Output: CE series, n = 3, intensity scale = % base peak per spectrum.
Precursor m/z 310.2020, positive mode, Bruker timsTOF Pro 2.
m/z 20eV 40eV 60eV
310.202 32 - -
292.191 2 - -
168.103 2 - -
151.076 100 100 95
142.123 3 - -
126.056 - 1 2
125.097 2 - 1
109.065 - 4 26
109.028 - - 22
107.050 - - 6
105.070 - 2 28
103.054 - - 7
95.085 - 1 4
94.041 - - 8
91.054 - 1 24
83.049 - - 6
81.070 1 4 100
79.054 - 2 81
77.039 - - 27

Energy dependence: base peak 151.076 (C9H11O2+) at low CE -> 81.070 (C6H9+) at high CE.
{"adduct": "[M+H]+", "fragments": "151.076 C9H11O2+, 109.065 C7H9O+, 109.028 C6H5O2+, 105.070 C8H9+, 91.054 C7H7+, 81.070 C6H9+, 79.054 C6H7+, 77.039 C6H5+", "formula": "C17H27NO4", "smiles": "Cc1oc(C(C)C)cc1C(=O)NC(CCO)C1CCOCC1"}
